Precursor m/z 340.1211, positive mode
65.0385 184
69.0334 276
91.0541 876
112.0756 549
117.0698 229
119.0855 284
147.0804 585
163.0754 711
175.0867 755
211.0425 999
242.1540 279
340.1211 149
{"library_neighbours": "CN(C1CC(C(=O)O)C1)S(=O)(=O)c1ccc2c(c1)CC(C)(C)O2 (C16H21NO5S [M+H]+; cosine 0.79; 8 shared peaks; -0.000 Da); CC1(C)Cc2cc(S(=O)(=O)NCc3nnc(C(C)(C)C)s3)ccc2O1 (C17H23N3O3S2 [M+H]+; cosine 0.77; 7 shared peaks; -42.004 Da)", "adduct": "[M+H]+", "neutral_mass": "339.1140", "formula": "C16H21NO5S", "smiles": "CC1C(C(=O)O)CCN1S(=O)(=O)c1ccc2c(c1)CC(C)(C)O2", "instrument": "Orbitrap ID-X, MSn scans merged into one pseudo-MS2", "collision_energy": "merged NCE 20/30/40/60"}
